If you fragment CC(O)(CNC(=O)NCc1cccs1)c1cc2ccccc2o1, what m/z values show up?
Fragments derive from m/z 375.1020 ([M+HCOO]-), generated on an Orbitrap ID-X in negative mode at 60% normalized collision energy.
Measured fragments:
- over 30%: 44.998
- 5 to 30%: 117.034 [C8H5O-] 98.024 [C4H4NO2-] 70.029 [C3H4NO-] 72.045 [C3H6NO-]
- up to 5%: 112.022 [C5H6NS-]
